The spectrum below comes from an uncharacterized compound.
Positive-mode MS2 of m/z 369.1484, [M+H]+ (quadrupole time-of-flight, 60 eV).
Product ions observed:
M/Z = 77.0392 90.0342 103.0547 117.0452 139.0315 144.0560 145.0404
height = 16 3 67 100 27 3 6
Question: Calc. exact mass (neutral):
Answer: 368.1404
Question: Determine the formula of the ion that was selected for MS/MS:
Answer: C20H22ClN4O+
Question: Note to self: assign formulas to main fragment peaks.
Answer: 139.0315 C8H8Cl+, 117.0452 C7H5N2+, 103.0547 C8H7+
Question: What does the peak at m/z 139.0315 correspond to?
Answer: C8H8Cl+
Question: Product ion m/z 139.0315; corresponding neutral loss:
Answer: C12H14N4O
Question: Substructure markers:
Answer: 77.0392 = phenyl
Question: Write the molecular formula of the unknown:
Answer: C20H21ClN4O
Question: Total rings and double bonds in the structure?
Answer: 12
Question: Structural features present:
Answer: amide; tertiary amine; benzene ring; pyridine; piperazine; aryl chloride
Question: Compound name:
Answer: 1-[1-(4-chlorophenyl)ethyl]-4-{1H-pyrrolo[2,3-b]pyridine-6-carbonyl}piperazine
Question: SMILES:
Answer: CC(c1ccc(Cl)cc1)N1CCN(C(=O)c2ccc3cc[nH]c3n2)CC1
